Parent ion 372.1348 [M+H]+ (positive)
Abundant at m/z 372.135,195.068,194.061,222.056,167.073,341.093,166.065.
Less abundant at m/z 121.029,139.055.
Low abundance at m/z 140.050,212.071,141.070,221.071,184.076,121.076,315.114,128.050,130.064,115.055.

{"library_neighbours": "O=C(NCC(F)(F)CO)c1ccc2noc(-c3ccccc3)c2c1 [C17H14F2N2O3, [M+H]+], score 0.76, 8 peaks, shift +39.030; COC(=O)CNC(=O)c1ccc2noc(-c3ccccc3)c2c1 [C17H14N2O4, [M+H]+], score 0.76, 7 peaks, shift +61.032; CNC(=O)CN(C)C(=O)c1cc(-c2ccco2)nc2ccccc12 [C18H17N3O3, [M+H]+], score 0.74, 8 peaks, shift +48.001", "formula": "C22H17N3O3", "neutral_losses": "CH5N (methylamine) to 341.093", "rdbe": "16", "smiles": "CNC(=O)c1ccc(NC(=O)c2cc(-c3ccco3)nc3ccccc23)cc1", "instrument": "Bruker timsTOF Pro 2", "collision_energy": "20/40/60 eV combined", "ccs": "193.4"}
